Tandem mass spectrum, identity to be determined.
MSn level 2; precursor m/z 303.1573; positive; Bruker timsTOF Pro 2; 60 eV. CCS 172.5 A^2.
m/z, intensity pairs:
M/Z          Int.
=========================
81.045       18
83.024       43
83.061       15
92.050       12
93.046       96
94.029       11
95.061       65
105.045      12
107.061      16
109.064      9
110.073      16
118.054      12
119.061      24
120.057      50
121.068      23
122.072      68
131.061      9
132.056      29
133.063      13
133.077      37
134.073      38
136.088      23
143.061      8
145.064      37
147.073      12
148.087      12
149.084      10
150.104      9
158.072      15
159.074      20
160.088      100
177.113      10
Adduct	[M+H]+
Formula	C14H18N6O2
Smiles	CC(=O)NC1(c2nc(C)no2)CCN(c2nccnc2C)C1
